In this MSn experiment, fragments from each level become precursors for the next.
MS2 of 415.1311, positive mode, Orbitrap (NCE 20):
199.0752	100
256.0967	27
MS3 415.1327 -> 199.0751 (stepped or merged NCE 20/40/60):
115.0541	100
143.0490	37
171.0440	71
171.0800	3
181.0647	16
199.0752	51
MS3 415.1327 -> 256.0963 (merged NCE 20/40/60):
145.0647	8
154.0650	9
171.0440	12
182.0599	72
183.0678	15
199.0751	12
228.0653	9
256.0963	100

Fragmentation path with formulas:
C21H23N2O5S+ -(C8H12N2O3S)-> C13H11O2+
C21H23N2O5S+ -(C6H9NO2S)-> C15H14NO3+
Adduct	[M+H]+
Formula	C21H22N2O5S
Smiles	CCOc1ccc2ccccc2c1C(=O)NC1C(=O)N2C1SC(C)(C)C2C(=O)O
Name	nafcillin
